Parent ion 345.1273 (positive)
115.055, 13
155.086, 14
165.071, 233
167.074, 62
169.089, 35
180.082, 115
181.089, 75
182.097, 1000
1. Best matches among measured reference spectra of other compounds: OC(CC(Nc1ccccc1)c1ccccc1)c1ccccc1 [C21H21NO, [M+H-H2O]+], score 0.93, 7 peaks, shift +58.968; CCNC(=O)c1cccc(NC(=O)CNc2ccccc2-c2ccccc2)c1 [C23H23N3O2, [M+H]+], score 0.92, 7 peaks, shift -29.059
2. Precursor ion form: [M+H]+
3. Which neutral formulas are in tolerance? C18H20N2O3S (+1.6 ppm), C12H23Cl2FN4O2 (+5.3 ppm), C10H25ClN6OS2 (-5.7 ppm), C10H18F6N2O4 (+8.6 ppm); 82 CHNOPSFCl formulas within 10 ppm
4. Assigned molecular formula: C18H20N2O3S
5. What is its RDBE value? 10
6. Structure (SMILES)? O=C(CNc1ccccc1-c1ccccc1)NC1CCS(=O)(=O)C1
7. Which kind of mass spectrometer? Bruker timsTOF Pro 2
8. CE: 40 eV
9. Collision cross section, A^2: 185.5
